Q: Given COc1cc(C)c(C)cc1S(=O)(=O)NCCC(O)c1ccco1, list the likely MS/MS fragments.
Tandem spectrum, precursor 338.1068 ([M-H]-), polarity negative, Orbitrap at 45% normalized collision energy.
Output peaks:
41.003 163
43.018 174
63.962 30
67.018 112
69.034 23
109.029 34
135.069 116
198.036 29
199.043 54
214.055 999
226.055 49
270.081 50
